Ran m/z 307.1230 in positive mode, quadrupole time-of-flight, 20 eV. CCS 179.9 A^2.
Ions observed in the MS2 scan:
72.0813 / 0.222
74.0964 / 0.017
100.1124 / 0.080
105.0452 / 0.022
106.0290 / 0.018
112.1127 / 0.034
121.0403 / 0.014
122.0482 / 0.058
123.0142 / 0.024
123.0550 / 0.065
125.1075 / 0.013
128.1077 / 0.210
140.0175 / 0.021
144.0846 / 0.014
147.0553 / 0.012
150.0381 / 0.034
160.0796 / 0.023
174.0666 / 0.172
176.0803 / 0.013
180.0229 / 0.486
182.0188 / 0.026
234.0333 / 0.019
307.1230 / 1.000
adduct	[M+H]+
formula	C14H18N4O2S
precursor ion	C14H19N4O2S+
fragments	180.0229 C7H6N3OS+, 128.1077 C7H14NO+, 112.1127 C7H14N+, 100.1124 C6H14N+, 72.0813 C4H10N+
smiles	CCN(CC)C(=O)C(C)Sc1nnc(-c2ccncc2)o1
